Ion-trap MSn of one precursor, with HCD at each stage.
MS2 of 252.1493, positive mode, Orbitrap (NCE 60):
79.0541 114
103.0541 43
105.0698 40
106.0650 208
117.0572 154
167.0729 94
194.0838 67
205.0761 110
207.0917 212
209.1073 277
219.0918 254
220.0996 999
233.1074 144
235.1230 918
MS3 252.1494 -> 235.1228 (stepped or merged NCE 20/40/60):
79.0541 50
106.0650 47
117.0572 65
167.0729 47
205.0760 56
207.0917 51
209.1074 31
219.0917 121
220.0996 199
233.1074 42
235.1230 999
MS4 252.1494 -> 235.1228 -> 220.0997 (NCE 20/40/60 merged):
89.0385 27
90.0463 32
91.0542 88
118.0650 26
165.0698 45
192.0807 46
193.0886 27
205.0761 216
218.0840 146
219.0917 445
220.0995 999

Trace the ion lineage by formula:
C16H18N3+ -(H3N)-> C16H15N2+ -(CH3)-> C15H12N2+
Q: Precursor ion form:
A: [M+H]+
Q: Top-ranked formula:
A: C16H17N3
Q: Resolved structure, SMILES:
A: Cc1cccc2nc(C(C)N)n(-c3ccccc3)c12
Q: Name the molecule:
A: (R)-1-(7-METHYL-1-PHENYL-1H-BENZO[D]IMIDAZOL-2-YL)ETHANAMINE
